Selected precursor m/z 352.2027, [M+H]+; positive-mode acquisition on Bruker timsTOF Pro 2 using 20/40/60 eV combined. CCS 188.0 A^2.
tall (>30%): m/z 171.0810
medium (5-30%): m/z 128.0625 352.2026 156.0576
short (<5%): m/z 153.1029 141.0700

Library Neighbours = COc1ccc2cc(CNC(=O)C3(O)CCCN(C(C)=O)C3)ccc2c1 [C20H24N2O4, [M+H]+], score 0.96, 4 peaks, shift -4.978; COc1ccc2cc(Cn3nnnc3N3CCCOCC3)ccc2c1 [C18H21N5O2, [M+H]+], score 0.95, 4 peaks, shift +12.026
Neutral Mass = 351.1947
Candidate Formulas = C21H25N3O2 (+2.1 ppm), C13H29N5O4S (+4.0 ppm), C17H21N9 (+9.8 ppm); 32 CHNOPSFCl formulas within 10 ppm
Formula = C21H25N3O2
Rdbe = 11
Smiles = n1ccn(C)c1C1OCCC1CNCc1ccc2cc(OC)ccc2c1
